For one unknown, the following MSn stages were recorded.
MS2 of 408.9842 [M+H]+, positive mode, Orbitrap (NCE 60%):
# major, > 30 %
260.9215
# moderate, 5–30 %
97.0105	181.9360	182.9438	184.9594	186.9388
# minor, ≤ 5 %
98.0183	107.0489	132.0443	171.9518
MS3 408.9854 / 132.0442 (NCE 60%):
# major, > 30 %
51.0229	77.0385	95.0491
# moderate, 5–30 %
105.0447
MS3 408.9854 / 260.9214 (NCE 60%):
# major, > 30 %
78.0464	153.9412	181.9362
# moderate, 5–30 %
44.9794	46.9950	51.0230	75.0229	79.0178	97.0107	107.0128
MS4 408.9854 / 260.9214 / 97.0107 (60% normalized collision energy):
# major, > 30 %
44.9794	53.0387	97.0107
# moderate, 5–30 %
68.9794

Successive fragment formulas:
C16H14BrN2O4S+, minus C8H8BrNO3S gives C8H6NO+
C16H14BrN2O4S+, minus C8H8N2O gives C8H6BrO3S+
formula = C16H13BrN2O4S
smiles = O=S(C)(=O)c1ccc(Br)c(C(=O)Nc2ccc3c(c2)C(=O)NC3)c1
